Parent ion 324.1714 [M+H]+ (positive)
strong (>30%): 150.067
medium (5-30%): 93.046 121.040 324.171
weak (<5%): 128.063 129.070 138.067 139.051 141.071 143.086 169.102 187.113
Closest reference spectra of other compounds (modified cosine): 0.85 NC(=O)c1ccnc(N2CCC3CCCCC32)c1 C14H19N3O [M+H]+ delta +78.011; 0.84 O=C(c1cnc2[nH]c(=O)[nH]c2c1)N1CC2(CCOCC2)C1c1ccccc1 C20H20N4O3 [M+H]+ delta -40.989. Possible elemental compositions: C19H21N3O2 (+2.3 ppm), C17H26NO3P (-2.8 ppm), C12H18FN9O (+7.1 ppm), C12H26FN5S2 (+8.5 ppm), C14H19F2N7 (-8.9 ppm); 28 CHNOPSFCl formulas within 10 ppm. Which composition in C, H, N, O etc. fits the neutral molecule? C19H21N3O2. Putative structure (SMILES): Cc1ccc(C(=O)N2CC3(CCOCC3)C2c2ccccc2)nn1. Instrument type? Bruker timsTOF Pro 2. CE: stepped 20/40/60 eV. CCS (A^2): 178.3.
